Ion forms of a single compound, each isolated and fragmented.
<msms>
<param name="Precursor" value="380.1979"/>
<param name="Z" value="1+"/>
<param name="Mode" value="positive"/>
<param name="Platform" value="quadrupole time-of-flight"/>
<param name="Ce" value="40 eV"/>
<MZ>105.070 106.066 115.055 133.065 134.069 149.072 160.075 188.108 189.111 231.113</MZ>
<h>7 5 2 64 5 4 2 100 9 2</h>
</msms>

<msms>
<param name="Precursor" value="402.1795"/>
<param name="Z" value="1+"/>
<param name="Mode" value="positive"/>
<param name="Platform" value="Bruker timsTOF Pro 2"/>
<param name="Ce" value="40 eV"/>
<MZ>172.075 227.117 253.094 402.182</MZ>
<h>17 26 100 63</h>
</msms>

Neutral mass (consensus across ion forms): 379.1906 from 380.1979 as [M+H]+; 379.1903 from 402.1795 as [M+Na]+
Formula	C22H25N3O3
Fragments	from the [M+Na]+ precursor, 253.094 C13H14N2NaO2+; 172.075 C11H10NO+
Name	N-[3-({[(2-hydroxy-2,3-dihydro-1H-inden-1-yl)carbamoyl]amino}methyl)phenyl]cyclobutanecarboxamide
Smiles	O=C(NCc1cccc(NC(=O)C2CCC2)c1)NC1c2ccccc2CC1O
